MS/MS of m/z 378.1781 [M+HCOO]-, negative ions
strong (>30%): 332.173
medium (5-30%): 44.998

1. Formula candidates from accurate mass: C16H23N5O3 (-0.6 ppm), C11H24ClN9O (+2.0 ppm), C11H23F4N5O2 (+3.3 ppm), C15H27NO7 (+3.4 ppm), C16H26ClF2N3 (+4.7 ppm); 13 CHNOPSFCl formulas within 5 ppm
2. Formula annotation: C16H23N5O3
3. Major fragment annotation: 332.173 C16H22N5O3-
4. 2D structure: CC1=NNC(=O)C1CCNC(=O)c1nn(C)c2c1CC(C)OC2C
5. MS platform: Orbitrap ID-X
6. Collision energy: 15% (normalized)
